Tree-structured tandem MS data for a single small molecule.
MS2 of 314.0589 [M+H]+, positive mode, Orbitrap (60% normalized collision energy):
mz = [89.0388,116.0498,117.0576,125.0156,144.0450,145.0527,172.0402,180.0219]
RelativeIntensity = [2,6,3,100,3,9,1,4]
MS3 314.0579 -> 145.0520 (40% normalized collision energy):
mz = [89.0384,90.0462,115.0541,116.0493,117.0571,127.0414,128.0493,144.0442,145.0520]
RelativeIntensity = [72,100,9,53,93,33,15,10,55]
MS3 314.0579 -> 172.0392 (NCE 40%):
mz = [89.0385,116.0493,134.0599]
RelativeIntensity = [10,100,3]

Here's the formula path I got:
C17H13ClNO3+ -(C8H6ClO2)-> C9H7NO+
C17H13ClNO3+ -(C7H7ClO)-> C10H6NO2+
FORMULA: C17H12ClNO3
SMILES: O=C(OCc1ccc(Cl)cc1)c1cc(=O)[nH]c2ccccc12
